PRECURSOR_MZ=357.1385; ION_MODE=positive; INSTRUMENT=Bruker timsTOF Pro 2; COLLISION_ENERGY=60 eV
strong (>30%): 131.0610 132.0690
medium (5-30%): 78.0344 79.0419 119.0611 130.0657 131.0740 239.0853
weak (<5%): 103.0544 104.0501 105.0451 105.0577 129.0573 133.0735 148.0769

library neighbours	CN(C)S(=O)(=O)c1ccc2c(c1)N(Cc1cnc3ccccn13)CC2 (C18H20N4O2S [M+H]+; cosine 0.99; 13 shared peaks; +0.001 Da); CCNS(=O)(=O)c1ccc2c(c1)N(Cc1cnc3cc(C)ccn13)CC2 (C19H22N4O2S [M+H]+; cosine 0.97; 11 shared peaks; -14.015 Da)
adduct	[M+H]+
formula	C18H20N4O2S
fragments	132.0690 C8H8N2+, 131.0740 C9H9N+, 131.0610 C8H7N2+, 130.0657 C9H8N+, 119.0611 C7H7N2+
smiles	CCNS(=O)(=O)c1ccc2c(c1)N(Cc1cnc3ccccn13)CC2
